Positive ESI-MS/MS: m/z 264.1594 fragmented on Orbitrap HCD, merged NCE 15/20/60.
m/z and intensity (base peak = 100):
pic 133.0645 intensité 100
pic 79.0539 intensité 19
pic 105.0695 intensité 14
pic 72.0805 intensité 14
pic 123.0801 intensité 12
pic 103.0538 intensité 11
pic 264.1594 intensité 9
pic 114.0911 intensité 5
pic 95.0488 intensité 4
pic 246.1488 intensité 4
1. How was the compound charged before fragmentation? [M+H]+
2. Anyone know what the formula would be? C15H21NO3
3. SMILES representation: C(C)(C)N(CCC(=O)O)C(=O)c1ccc(CC)cc1
